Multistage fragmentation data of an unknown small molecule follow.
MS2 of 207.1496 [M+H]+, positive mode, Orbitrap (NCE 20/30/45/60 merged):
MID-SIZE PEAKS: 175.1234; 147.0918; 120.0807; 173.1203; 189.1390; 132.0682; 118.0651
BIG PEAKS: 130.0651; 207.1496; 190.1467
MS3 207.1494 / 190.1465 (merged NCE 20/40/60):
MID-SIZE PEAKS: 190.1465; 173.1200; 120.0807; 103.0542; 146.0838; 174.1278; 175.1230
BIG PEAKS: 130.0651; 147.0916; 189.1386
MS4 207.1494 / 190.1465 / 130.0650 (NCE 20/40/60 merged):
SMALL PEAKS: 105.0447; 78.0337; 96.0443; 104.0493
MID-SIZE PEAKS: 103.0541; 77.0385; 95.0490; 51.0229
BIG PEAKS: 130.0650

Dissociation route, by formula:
C12H19N2O+, minus HO gives C12H18N2+, minus C3H10N gives C9H8N+
{"formula": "C12H18N2O", "class": "Benzenoids > Benzene and substituted derivatives > Toluenes", "smiles": "CCCCc1ccc(N=CNO)c(C)c1"}
